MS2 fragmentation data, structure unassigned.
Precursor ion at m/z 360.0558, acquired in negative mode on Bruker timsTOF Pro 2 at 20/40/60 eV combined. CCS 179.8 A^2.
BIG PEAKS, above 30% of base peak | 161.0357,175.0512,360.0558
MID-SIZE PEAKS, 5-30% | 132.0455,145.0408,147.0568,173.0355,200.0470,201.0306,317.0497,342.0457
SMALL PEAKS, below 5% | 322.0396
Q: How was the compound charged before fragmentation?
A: [M-H]-
Q: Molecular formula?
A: C17H13ClFN3O3
Q: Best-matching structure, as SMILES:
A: O=C(Cn1c(=O)[nH]c(=O)c2ccccc21)NCc1ccc(Cl)cc1F
